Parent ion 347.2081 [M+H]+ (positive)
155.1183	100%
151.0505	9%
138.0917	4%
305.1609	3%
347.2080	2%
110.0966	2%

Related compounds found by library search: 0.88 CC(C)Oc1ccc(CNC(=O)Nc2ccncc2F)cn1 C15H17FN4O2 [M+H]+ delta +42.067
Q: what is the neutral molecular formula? C18H26N4O3
How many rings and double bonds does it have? 8
Title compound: rac-(3aR,6aR)-N2-[5-methyl-2-(propan-2-yloxy)pyridin-3-yl]-octahydrocyclopenta[c]pyrrole-2,3a-dicarboxamide
Structure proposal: Cc1cnc(OC(C)C)c(NC(=O)N2CC3CCCC3(C(N)=O)C2)c1
Which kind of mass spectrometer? Bruker timsTOF Pro 2
Energy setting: 20 eV
Collision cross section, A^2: 185.6
